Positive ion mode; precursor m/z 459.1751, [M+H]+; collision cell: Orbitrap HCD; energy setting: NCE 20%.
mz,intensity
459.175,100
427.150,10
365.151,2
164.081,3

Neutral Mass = 458.1678
Candidate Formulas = C22H21F3N6O2 (0.0 ppm), C20H26N8OS2 (+1.6 ppm), C18H28FN6O3PS (+2.8 ppm), C11H23F5N8O6 (+3.8 ppm); 134 CHNOPSFCl formulas within 5 ppm
Formula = C22H21F3N6O2
Class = Benzenoids > Benzene and substituted derivatives > Anilides
Smiles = c1cc(Nc2nc(Nc3cc(OC)ncc3C)ncc2C(F)(F)F)c(NC(=O)C=C)cc1C
